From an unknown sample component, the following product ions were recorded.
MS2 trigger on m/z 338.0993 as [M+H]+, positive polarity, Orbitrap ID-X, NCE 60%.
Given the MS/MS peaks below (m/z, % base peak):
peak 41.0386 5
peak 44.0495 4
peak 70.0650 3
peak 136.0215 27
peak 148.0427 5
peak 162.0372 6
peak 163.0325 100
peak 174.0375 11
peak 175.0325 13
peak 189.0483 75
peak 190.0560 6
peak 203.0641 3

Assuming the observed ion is [M+H]+, M is 338.0993 - 1.0073 = 337.0920 Da.
formula_candidates=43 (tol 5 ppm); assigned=C15H19N3O2S2; error=+0.5 ppm; rdbe=8
Peak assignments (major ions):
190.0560 C10H10N2S+, loss of C5H10NO2S
189.0483 C10H9N2S+, loss of C5H11NO2S
175.0325 C9H7N2S+, loss of C6H13NO2S
174.0375 C10H8NS+, loss of C5H12N2O2S
163.0325 C8H7N2S+, loss of C7H13NO2S
162.0372 C9H8NS+, loss of C6H12N2O2S
136.0215 C7H6NS+, loss of C8H14N2O2S
Bond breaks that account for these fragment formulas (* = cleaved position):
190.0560 *C1CN(c2nc3ccccc3s2)C1
189.0483 *C1CN(c2nc3ccccc3s2)C1
175.0325 *CN(C*)c1nc2ccccc2s1
136.0215 *c1nc2ccccc2s1
Match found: C15H19N3O2S2 / CN(CC1CN(c2nc3ccccc3s2)C1)S(=O)(=O)C1CC1
